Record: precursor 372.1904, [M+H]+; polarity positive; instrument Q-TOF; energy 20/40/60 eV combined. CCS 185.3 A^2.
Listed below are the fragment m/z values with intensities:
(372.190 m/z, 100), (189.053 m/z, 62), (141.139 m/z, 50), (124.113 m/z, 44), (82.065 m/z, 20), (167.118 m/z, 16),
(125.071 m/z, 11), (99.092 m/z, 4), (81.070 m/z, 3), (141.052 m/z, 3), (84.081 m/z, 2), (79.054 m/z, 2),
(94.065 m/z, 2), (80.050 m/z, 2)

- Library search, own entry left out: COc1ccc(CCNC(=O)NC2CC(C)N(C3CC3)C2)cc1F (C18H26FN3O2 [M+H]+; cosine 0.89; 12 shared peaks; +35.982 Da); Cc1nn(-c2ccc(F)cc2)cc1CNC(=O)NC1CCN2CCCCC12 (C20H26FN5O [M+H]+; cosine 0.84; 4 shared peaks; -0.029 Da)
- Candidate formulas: C11H24F3N9S (+1.0 ppm), C18H24F3N3O2 (+2.9 ppm), C14H31FN3O3PS (+6.3 ppm), C18H30ClN3OS (+8.9 ppm); 60 CHNOPSFCl formulas within 10 ppm
- Which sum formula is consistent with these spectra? C18H24F3N3O2
- Output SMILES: c1(CNC(=O)NC2CC(C)N(C3CC3)C2)ccc(OC)cc1C(F)(F)F
